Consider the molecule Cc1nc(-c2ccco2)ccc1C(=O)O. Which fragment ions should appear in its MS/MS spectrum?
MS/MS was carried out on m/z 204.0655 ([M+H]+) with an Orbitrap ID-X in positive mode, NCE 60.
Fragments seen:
Peak m/z	intensity %
103.0540	30
117.0572	82
129.0572	11
130.0650	93
131.0729	100
132.0807	10
158.0601	19
175.0630	8
